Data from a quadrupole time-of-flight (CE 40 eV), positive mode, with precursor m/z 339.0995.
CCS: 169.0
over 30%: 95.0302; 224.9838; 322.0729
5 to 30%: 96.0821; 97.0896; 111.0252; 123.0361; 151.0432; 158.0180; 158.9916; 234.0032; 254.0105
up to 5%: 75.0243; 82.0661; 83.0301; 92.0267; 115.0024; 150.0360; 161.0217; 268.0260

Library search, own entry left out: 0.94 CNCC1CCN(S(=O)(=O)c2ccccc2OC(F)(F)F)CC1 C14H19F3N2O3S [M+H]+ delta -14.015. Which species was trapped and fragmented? [M+H]+. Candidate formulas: C13H17F3N2O3S (+3.0 ppm), C13H12F2N6O3 (-4.9 ppm), C12H19FN2O6S (-7.6 ppm); 96 CHNOPSFCl formulas within 10 ppm. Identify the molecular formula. C13H17F3N2O3S. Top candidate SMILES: NCC1CCN(S(=O)(=O)c2ccccc2OC(F)(F)F)CC1.
